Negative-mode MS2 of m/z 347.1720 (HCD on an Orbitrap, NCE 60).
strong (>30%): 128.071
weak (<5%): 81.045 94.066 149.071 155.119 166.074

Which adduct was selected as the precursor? [M-H]-. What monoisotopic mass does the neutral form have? 348.1798. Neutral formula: C17H24N4O4. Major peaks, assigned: 128.071 C6H10NO2-. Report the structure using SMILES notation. N1(C(=O)CN(C)C(=O)C2CC2c2cnn(C)c2)CCCC(C(=O)O)C1.
